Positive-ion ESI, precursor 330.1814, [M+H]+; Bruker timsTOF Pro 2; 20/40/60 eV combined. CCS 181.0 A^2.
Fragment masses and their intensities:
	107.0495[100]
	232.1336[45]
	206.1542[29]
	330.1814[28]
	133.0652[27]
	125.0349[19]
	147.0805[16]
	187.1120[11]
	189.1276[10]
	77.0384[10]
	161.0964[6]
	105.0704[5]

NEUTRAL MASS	329.1739
FRAGMENTS	232.1336 C14H18NO2+, 206.1542 C13H20NO+, 189.1276 C13H17O+, 187.1120 C13H15O+, 147.0805 C10H11O+, 133.0652 C9H9O+, 125.0349 C5H5N2O2+, 107.0495 C7H7O+
FORMULA	C18H23N3O3
GROUPS	phenol; urea; benzene ring; piperidine
NAME	4-[2-(4-hydroxyphenyl)ethyl]-N-(3-methyl-1,2-oxazol-5-yl)piperidine-1-carboxamide
SMILES	Cc1cc(NC(=O)N2CCC(CCc3ccc(O)cc3)CC2)on1
